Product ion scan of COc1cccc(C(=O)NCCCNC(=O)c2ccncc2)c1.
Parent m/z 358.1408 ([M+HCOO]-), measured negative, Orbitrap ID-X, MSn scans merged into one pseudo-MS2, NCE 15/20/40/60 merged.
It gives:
M [5-30%]: 44.9978 / 78.0349 [C5H4N-] / 121.0408 [C6H5N2O-] / 150.0561 [C8H8NO2-]. S [>30%]: 41.9983 [CNO-] / 312.1353 [C17H18N3O3-].
